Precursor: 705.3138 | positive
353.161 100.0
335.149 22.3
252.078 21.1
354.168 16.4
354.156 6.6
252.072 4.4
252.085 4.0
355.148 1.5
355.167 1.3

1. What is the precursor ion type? [2M+H]+
2. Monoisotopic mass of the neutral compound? 352.1535
3. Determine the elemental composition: C19H20N4O3
4. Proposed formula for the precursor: C38H41N8O6+
5. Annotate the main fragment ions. 353.161 C19H21N4O3+; 252.078 C14H10N3O2+
6. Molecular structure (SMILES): Cn1c(=O)[nH]c2ncc(-c3cccc(C(=O)NC4CC(C)(O)C4)c3)cc21
7. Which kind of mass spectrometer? Bruker timsTOF Pro 2
8. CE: 40 eV
9. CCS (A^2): 277.5
